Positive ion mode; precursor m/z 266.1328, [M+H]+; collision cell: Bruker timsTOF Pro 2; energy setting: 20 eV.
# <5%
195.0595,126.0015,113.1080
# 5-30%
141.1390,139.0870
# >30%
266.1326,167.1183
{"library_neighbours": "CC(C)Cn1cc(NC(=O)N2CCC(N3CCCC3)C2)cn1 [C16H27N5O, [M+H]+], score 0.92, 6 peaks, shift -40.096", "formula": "C13H19N3OS", "fragments": "167.1183 C9H15N2O+; 141.1390 C8H17N2+; 139.0870 C7H11N2O+", "name": "N-(thiophen-3-yl)-[1,3'-bipyrrolidine]-1'-carboxamide", "smiles": "O=C(Nc1ccsc1)N1CCC(N2CCCC2)C1"}
